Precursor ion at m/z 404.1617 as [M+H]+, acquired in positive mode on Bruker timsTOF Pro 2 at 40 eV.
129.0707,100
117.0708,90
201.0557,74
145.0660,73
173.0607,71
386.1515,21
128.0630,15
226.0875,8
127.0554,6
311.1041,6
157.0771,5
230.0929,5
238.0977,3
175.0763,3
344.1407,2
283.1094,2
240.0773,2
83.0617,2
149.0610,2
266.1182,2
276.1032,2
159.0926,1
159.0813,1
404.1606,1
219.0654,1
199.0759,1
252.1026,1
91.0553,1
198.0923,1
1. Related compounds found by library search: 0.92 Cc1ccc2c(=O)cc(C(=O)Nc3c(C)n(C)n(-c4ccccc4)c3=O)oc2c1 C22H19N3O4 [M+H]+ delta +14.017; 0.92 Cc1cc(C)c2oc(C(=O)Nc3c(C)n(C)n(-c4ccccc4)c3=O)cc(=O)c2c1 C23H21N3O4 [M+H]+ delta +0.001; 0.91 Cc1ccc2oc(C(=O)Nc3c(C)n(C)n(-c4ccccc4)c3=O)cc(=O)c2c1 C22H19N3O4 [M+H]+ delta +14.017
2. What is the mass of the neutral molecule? 403.1532
3. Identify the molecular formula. C23H21N3O4
4. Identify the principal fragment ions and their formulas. 201.0557 C12H9O3+; 129.0707 C10H9+; 117.0708 C9H9+
5. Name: N-(1,5-dimethyl-3-oxo-2-phenyl-2,3-dihydro-1H-pyrazol-4-yl)-7,8-dimethyl-4-oxo-4H-chromene-2-carboxamide
6. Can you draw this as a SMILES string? Cc1ccc2c(=O)cc(C(=O)Nc3c(C)n(C)n(-c4ccccc4)c3=O)oc2c1C
